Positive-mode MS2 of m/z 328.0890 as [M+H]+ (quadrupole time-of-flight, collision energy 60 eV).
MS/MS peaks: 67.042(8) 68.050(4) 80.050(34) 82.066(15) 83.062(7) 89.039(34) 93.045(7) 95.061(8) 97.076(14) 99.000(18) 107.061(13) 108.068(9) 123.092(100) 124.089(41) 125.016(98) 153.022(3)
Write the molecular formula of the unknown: C14H18ClN3O2S
What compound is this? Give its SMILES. Cc1ccc(S(=O)(=O)NC(C)c2cn(C)nc2C)cc1Cl
